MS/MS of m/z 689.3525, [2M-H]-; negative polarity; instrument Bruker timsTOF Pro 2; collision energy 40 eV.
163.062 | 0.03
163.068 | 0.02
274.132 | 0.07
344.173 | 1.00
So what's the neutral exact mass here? 345.1801
Q: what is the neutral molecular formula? C17H23N5O3
Top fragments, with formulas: 344.173 C17H22N5O3-; 274.132 C13H16N5O2-
What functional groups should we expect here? amide, piperidine, furan
Suggested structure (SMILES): CCCC(=O)N1CCCCC1C(=O)NCc1nc(-c2ccco2)n[nH]1
